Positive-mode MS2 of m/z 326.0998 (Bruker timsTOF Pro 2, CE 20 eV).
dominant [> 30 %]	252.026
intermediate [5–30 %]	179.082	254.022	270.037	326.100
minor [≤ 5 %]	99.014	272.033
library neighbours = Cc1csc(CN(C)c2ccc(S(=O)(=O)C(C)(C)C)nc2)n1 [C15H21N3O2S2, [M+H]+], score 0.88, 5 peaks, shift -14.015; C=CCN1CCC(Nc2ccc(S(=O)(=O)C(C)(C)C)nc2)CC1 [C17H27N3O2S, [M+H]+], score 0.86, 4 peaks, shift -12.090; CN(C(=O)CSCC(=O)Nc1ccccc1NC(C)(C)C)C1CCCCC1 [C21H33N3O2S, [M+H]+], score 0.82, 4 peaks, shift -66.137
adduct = [M+H]+
formula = C14H19N3O2S2
fragments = 270.037 C10H12N3O2S2+; 252.026 C10H10N3OS2+; 99.014 C4H5NS+
neutral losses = C4H8 (butene) to 270.037
smiles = c1(S(=O)(=O)C(C)(C)C)ccc(N(C)Cc2nccs2)cn1
